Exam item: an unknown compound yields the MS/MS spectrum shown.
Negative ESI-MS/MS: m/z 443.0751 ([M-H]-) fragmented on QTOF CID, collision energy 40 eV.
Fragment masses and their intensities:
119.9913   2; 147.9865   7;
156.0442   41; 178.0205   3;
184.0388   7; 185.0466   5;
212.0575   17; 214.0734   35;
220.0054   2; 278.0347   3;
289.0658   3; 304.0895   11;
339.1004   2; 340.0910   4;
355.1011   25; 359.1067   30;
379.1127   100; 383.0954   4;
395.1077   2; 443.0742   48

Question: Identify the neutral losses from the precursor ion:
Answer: O2S (sulfur dioxide) to 379.1127
Question: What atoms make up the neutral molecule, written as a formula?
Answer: C16H15F3N6O4S
Question: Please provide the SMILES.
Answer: CN(C(=O)c1ccc2c(c1)S(=O)(=O)Nc1ncnn1-2)C1CCN(CC(F)(F)F)C1=O
